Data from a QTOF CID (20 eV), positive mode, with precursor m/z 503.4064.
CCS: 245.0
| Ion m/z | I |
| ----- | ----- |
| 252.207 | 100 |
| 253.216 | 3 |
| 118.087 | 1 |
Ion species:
[2M+H]+
State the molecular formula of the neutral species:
C14H25N3O
Assign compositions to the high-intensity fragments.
252.207 C14H26N3O+
